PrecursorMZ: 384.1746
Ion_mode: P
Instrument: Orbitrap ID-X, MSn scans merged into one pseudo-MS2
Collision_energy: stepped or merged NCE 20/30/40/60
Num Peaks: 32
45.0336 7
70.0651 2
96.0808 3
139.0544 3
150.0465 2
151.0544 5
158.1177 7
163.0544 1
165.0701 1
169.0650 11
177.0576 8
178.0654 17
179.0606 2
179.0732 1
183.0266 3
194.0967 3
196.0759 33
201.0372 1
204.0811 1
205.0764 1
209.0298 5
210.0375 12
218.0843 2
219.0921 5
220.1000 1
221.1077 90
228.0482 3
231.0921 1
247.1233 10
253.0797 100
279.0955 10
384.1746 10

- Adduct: [M+H]+
- Candidate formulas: C21H25N3O2S (+1.5 ppm), C12H25F4N3O6 (-1.6 ppm), C13H21N9O5 (+2.0 ppm), C12H26ClN7O5 (-2.8 ppm); 37 CHNOPSFCl formulas within 5 ppm
- Which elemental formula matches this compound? C21H25N3O2S
- Write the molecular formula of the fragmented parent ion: C21H26N3O2S+
- Give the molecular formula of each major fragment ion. 279.0955 C17H15N2S+, 253.0797 C15H13N2S+, 247.1233 C17H15N2+, 221.1077 C15H13N2+, 210.0375 C13H8NS+, 178.0654 C13H8N+, 177.0576 C13H7N+, 45.0336 C2H5O+
- Functional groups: alcohol; tertiary amine; benzene ring; piperazine
- Best-matching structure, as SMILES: OCCOCCN1CCN(C2=Nc3ccccc3Sc3ccccc32)CC1
- Putative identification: quetiapine
